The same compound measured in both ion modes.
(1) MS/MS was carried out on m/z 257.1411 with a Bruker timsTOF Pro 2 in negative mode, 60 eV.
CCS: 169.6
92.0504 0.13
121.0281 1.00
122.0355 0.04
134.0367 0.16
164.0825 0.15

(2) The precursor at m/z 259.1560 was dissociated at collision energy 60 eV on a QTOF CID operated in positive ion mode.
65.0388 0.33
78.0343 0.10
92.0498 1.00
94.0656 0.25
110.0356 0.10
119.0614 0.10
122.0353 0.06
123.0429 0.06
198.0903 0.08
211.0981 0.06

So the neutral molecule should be 258.1484 from 257.1411 as [M-H]-; 258.1487 from 259.1560 as [M+H]+.
{"formula": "C14H18N4O", "fragments": "from the [M+H]+ precursor, 119.0614 C7H7N2+; 110.0356 C4H4N3O+; 94.0656 C6H8N+; 92.0498 C6H6N+; 78.0343 C5H4N+", "smiles": "CCCCc1cc(NC(=O)c2cncc(C)c2)[nH]n1"}
